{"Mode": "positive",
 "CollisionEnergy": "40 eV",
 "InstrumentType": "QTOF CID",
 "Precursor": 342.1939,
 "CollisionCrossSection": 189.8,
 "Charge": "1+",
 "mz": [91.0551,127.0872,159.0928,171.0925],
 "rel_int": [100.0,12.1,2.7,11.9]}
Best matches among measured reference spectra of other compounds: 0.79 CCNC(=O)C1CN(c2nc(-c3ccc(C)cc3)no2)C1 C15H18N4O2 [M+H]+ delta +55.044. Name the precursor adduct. [M+H]+. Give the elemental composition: C18H23N5O2. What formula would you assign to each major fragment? 171.0925 C11H11N2+; 127.0872 C6H11N2O+; 91.0551 C7H7+. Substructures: lactam, urea, benzene ring, piperazine, imidazole. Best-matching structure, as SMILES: CC1CN(C(=O)NCc2ccc(Cn3ccnc3)cc2)CC(=O)N1C. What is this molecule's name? N-({4-[(1H-imidazol-1-yl)methyl]phenyl}methyl)-3,4-dimethyl-5-oxopiperazine-1-carboxamide.
